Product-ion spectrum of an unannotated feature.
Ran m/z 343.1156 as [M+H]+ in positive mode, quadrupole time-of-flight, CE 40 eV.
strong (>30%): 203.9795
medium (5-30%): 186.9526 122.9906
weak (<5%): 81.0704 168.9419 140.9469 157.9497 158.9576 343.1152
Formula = C15H22N2O3S2
Smiles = S(N)(=O)(=O)c1cc(C)c(C(=O)N2CCCC3CCCCC32)s1
